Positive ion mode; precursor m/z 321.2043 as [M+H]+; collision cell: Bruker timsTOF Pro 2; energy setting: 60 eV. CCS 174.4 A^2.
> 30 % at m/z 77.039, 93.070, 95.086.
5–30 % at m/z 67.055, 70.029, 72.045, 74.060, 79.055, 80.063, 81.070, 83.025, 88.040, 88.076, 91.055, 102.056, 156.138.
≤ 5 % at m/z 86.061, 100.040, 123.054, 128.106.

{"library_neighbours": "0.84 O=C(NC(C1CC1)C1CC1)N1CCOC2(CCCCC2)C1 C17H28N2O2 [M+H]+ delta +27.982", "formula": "C15H24N6O2", "precursor_ion": "C15H25N6O2+", "fragments": "95.086 C7H11+, 93.070 C7H9+, 77.039 C6H5+", "smiles": "O=C(NCc1nnnn1C1CC1)N1CCOCC(C2CCC2)C1", "name": "6-cyclobutyl-N-[(1-cyclopropyl-1H-1,2,3,4-tetrazol-5-yl)methyl]-1,4-oxazepane-4-carboxamide"}
